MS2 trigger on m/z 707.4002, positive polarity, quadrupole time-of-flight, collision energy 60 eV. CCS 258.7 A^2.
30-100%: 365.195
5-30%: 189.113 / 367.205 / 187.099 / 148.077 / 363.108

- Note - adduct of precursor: [2M+Na]+
- Monoisotopic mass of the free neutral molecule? 342.2056
- Give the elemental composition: C19H26N4O2
- Give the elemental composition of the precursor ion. C38H52N8NaO4+
- Determine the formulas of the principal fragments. 365.195 C19H26N4NaO2+, 187.099 C10H11N4+, 148.077 C9H10NO+
- Candidate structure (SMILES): CC(C)c1ccccc1OCC(=O)N1CCC(c2nncn2C)CC1
